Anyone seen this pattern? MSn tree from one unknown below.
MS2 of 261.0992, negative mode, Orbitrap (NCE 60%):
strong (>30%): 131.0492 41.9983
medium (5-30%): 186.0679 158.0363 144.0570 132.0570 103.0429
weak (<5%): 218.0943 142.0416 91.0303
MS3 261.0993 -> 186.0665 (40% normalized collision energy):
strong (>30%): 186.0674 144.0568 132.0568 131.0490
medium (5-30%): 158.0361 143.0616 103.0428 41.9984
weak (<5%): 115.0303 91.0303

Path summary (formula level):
C12H13N4O3- -(C2H5NO2)-> C10H8N3O-
{"adduct": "[M-H]-", "formula": "C12H14N4O3", "smiles": "COCCC(=O)Nc1ccc2[nH]nc(C(N)=O)c2c1"}
